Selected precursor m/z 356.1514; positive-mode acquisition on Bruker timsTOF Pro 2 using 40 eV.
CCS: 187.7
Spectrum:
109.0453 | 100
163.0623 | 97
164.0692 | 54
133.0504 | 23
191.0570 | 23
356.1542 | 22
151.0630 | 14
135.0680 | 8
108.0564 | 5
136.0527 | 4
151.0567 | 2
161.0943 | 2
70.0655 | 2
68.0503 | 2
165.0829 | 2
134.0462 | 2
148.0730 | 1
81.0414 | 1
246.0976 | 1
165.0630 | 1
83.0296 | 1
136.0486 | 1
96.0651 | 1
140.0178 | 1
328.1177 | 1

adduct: [M+H]+
formula: C18H18FN5O2
smiles: Cn1ncc2c(=O)n(CC(=O)N(Cc3ccccc3F)C3CC3)cnc21
